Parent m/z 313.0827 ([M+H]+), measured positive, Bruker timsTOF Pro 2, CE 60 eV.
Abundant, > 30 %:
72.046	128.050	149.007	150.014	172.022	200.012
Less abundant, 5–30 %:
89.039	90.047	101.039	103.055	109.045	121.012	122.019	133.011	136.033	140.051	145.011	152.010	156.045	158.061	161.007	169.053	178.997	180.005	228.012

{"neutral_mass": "312.0744", "formula": "C14H14F2N2O2S", "fragments": "228.012 C12H6NO2S+; 109.045 C7H6F+; 72.046 C3H6NO+", "smiles": "CN(C)C(=O)Cc1nc(-c2ccccc2OC(F)F)cs1", "name": "2-{4-[2-(difluoromethoxy)phenyl]-1,3-thiazol-2-yl}-N,N-dimethylacetamide"}
